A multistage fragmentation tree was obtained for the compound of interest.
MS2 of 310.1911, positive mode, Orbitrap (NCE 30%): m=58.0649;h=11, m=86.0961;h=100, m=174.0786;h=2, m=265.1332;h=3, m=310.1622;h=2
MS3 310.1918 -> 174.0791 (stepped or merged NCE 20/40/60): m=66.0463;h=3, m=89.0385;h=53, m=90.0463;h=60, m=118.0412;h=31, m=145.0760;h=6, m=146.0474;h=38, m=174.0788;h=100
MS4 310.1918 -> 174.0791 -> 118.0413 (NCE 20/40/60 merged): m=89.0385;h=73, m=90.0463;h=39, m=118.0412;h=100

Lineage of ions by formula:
C19H24N3O+ -(C9H14N)-> C10H10N2O+ -(C2H4N2)-> C8H6O+
Q: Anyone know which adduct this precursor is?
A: [M+H]+
Q: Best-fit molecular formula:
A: C19H23N3O
Q: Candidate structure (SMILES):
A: CN(C)CCCOc1nn(Cc2ccccc2)c2ccccc12
Q: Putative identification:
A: Benzydamine
